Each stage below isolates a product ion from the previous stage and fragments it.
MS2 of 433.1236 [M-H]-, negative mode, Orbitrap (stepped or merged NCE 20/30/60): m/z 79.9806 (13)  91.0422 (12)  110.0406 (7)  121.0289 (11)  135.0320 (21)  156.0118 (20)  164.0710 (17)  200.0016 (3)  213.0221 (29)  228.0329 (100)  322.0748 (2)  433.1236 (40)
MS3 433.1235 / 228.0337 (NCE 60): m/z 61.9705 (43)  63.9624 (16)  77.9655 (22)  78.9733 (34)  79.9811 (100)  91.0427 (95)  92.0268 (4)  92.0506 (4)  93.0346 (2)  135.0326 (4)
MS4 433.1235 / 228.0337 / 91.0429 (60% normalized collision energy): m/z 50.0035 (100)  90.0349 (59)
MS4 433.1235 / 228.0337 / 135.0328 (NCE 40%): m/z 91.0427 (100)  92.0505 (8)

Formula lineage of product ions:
C21H22FN2O5S-, minus C12H12FNO gives C9H10NO4S-, minus C3H5O4S gives C6H5N-
FORMULA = C21H23FN2O5S
SMILES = CCOC(=O)c1cccc(S(=O)(=O)N2CCC(C(=O)Nc3ccc(F)cc3)CC2)c1
